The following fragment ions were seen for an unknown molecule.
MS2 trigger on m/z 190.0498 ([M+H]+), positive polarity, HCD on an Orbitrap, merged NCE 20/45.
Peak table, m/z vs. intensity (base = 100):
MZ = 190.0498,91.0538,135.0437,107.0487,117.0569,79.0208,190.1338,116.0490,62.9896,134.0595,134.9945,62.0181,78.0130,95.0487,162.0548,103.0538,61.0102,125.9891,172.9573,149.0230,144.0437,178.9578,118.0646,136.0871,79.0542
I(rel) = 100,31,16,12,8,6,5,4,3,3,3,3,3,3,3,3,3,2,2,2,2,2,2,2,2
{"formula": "C10H7NO3", "name": "4-(1,3-Oxazol-5-yl)benzoic Acid", "smiles": "O=C(O)c1ccc(-c2cnco2)cc1"}
